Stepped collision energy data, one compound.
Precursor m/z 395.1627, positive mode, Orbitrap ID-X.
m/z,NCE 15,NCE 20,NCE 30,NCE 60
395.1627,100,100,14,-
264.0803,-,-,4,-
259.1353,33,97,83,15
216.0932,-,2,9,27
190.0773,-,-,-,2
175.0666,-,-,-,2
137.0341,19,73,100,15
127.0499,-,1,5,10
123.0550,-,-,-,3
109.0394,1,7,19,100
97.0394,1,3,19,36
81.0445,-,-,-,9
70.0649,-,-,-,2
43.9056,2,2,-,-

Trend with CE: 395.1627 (C20H20FN6O2+) dominant early, 109.0394 (C5H5N2O+) dominant late.
Q: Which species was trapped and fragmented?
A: [M+H]+
Q: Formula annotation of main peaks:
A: 259.1353 C14H16FN4+, 216.0932 C12H11FN3+, 137.0341 C6H5N2O2+, 109.0394 C5H5N2O+, 97.0394 C4H5N2O+
Q: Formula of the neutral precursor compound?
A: C20H19FN6O2
Q: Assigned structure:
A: O=C(Cn1ncccc1=O)N1CCN(c2ncnc(-c3ccccc3)c2F)CC1
